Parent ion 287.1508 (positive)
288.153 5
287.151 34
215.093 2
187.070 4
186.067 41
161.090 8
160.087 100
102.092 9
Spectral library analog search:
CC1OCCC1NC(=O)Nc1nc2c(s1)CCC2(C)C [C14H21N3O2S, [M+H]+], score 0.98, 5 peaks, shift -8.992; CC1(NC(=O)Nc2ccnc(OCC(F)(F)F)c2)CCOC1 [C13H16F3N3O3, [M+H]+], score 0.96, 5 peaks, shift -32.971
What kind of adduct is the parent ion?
[M+H]+
Q: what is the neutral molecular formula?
C15H18N4O2
Annotate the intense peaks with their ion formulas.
186.067 C10H8N3O+, 160.087 C9H10N3+, 102.092 C5H12NO+
The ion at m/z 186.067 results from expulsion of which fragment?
C5H11NO
Please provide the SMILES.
O=C(NCC1CCOC1)Nc1ccn(-c2ccccc2)n1
MS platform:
Bruker timsTOF Pro 2
Collision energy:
20 eV
Collision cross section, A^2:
168.5
